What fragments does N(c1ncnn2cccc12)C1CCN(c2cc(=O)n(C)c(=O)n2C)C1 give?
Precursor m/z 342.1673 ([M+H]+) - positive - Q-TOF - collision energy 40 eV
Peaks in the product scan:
1) 82.0292 <3>
2) 84.0446 <3>
3) 94.0656 <6>
4) 109.0768 <2>
5) 132.0567 <9>
6) 151.0876 <10>
7) 159.0675 <100>
8) 168.0772 <5>
9) 173.0833 <9>
10) 185.0829 <6>
11) 187.0986 <64>
12) 204.1251 <8>
13) 208.1085 <18>
14) 230.1047 <19>
15) 254.1055 <3>
16) 342.1693 <3>
